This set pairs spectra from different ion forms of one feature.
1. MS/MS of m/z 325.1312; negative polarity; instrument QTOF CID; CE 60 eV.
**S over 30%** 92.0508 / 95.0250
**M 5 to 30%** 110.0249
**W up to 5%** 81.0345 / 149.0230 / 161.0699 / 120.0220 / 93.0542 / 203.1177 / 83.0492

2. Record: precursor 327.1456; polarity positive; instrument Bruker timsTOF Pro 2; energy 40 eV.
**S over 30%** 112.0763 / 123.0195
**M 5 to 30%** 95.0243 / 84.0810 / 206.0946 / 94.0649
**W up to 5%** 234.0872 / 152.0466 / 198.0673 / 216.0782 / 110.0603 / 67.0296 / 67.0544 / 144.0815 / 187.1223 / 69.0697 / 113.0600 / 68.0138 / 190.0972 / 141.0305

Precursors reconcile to 326.1385 from 325.1312 as [M-H]-; 326.1383 from 327.1456 as [M+H]+.
Formula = C17H18N4O3
Fragments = from the [M+H]+ precursor, 123.0195 C5H3N2O2+; 112.0763 C6H10NO+; 95.0243 C4H3N2O+; 94.0649 C6H8N+; 84.0810 C5H10N+
Smiles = c1cc(C(=O)N2CCCC(C(=O)Nc3ccccc3)C2)n[nH]c1=O
